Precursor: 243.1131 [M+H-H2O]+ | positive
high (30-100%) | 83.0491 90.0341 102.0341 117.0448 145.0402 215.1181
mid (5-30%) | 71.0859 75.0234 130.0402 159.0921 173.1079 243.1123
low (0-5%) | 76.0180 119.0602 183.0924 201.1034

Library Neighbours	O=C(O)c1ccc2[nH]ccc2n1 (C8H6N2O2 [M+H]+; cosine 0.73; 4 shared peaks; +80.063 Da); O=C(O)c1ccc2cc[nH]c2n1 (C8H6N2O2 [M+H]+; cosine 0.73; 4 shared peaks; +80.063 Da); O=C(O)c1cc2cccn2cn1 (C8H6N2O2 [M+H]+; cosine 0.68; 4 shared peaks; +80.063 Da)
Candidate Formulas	C14H16N2O3 (+1.1 ppm), C8H17N6O2P (+5.1 ppm), C7H13FN8O2 (+7.1 ppm); 18 CHNOPSFCl formulas within 10 ppm
Formula	C14H16N2O3
Fragments	215.1181 C13H15N2O+, 173.1079 C11H13N2+, 145.0402 C8H5N2O+, 117.0448 C7H5N2+, 102.0341 C7H4N+, 90.0341 C6H4N+, 83.0491 C5H7O+, 71.0859 C5H11+
Neutral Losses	CO (carbon monoxide) to 215.1181
Smiles	c1(NC(=O)CC(C)(C)CC(=O)O)cccc(C#N)c1
Name	4-[(3-cyanophenyl)carbamoyl]-3,3-dimethylbutanoic acid
Instrument	Bruker timsTOF Pro 2
Collision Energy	20/40/60 eV combined
Ccs	159.8
